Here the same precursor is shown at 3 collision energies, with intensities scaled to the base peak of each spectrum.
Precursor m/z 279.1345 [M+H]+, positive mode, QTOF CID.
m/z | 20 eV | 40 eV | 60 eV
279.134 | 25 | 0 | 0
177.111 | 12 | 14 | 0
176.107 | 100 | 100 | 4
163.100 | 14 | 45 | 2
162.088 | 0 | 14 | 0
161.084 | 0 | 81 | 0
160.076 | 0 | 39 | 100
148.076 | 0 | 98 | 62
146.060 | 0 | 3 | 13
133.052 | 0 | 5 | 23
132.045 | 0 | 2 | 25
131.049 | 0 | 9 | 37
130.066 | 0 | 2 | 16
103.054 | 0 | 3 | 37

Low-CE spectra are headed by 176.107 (C11H14NO+); high-CE spectra are headed by 160.076 (C10H10NO+).
1. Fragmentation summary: 176.107 C11H14NO+, 163.100 C10H13NO+, 161.084 C10H11NO+, 160.076 C10H10NO+, 148.076 C9H10NO+, 146.060 C9H8NO+, 133.052 C8H7NO+, 132.045 C8H6NO+
2. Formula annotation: C14H18N2O4
3. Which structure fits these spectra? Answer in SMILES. COc1cccc2c1N(CC(=O)NCC(=O)O)CCC2
